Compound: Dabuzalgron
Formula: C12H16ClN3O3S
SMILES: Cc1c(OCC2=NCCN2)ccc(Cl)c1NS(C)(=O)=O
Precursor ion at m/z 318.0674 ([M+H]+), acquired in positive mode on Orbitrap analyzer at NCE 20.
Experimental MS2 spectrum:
84.0680	75
85.0759	10
195.0319	3
203.1054	9
239.0822	100
318.0677	66
